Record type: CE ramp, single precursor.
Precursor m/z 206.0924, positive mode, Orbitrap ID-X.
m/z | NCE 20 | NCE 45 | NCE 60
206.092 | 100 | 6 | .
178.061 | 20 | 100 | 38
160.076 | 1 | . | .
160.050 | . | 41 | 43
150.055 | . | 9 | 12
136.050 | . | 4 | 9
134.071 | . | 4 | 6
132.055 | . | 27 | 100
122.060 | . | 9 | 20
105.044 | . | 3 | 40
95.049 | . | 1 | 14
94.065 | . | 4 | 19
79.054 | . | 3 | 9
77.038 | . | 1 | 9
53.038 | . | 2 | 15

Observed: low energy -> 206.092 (C10H12N3O2+) base peak; high energy -> 132.055 (C7H6N3+) base peak.
Q: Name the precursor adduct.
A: [M+H]+
Q: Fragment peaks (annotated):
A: 178.061 C8H8N3O2+; 160.050 C8H6N3O+; 132.055 C7H6N3+
Q: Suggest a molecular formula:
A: C10H11N3O2
Q: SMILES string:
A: CCn1ncc2cc(C(=O)O)c(C)nc21
